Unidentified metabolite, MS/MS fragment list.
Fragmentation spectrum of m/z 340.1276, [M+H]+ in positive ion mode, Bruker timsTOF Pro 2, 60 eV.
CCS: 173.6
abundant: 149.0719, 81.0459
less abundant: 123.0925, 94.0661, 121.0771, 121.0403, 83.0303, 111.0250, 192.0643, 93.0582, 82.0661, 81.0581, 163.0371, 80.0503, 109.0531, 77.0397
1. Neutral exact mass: 339.1195
2. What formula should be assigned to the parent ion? C16H17F3N3O2+
3. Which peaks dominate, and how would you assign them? 192.0643 C8H9F3NO+; 83.0303 C2H5F2O+; 82.0661 C5H8N+; 81.0581 C5H7N+
4. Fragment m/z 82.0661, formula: C5H8N+
5. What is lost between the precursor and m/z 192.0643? C8H8N2O
6. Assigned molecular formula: C16H16F3N3O2
7. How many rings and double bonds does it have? 9
8. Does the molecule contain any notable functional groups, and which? amide; benzene ring; pyrazole; trifluoromethyl
9. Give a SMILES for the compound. O=C(Nc1cccc(OCC(F)(F)F)c1)c1cnn2c1CCCC2
